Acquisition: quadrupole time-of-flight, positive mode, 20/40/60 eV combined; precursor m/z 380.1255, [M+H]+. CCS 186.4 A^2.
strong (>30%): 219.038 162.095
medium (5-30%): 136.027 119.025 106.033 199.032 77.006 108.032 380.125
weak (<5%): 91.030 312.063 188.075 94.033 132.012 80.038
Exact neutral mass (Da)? 379.1177. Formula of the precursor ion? C15H21F3N3O3S+. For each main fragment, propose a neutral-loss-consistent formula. 219.038 C8H6F3N2O2+; 162.095 C7H16NOS+; 136.027 C6H4N2O2+; 108.032 C5H4N2O+; 106.033 C3H8NOS+; 77.006 C2H5OS+. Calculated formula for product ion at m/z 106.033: C3H8NOS+. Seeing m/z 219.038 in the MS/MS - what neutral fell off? C7H15NOS. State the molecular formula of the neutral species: C15H20F3N3O3S. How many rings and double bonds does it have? 6. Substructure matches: urea; pyridine; trifluoromethyl. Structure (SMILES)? CC1(C)CCN(C(=O)Nc2ccc(OCC(F)(F)F)nc2)CCS1=O.
